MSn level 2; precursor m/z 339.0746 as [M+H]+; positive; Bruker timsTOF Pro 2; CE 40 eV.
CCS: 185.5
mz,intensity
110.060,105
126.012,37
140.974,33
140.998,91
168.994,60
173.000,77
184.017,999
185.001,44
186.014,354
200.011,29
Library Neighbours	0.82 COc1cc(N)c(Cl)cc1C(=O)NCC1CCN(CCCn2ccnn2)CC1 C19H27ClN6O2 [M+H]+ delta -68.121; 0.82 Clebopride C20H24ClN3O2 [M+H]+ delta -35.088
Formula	C15H15ClN2O5
Fragments	185.001 C8H6ClO3+, 184.017 C8H7ClNO2+, 173.000 C7H6ClO3+, 126.012 C6H5ClN+, 110.060 C6H8NO+
Smiles	COc1cc(NC(=O)Cc2c(C)noc2C)c(Cl)cc1C(=O)O
